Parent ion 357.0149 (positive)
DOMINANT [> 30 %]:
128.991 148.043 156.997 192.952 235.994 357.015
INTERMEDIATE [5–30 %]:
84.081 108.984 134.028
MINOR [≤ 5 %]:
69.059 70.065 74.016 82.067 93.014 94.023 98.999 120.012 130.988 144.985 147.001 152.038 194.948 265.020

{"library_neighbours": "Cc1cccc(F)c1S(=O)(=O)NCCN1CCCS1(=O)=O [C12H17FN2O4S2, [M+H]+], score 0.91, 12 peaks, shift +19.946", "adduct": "[M+H]+", "formula": "C11H14ClFN2O4S2", "groups": "sulfonamide, benzene ring, aryl fluoride, aryl chloride", "smiles": "O=S(=O)(NCCN1CCCS1(=O)=O)c1cccc(Cl)c1F", "instrument": "Bruker timsTOF Pro 2", "collision_energy": "20/40/60 eV combined", "ccs": "172.5"}
